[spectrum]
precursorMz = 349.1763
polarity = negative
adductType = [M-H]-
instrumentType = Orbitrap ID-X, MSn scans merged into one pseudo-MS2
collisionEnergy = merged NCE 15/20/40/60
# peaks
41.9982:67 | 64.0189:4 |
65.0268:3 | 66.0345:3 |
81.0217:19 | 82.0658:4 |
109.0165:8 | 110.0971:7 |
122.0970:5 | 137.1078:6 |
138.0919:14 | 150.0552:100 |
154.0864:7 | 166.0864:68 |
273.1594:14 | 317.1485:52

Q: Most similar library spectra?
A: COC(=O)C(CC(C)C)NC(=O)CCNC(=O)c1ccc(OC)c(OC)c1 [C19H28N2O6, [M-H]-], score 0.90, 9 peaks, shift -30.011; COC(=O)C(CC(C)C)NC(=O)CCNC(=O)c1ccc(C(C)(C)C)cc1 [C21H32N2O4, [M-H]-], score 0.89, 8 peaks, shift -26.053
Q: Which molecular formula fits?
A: C18H26N2O5
Q: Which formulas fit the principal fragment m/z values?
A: 166.0864 C9H12NO2-, 150.0552 C8H8NO2-, 41.9982 CNO-
Q: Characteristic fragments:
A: 41.9982 = cyanate
Q: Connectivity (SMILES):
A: COC(=O)C(CC(C)C)NC(=O)CCNC(=O)c1cccc(OC)c1
Q: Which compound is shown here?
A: methyl N-)(3-methoxyphenyl)carbonyl(-beta-alanylleucinate
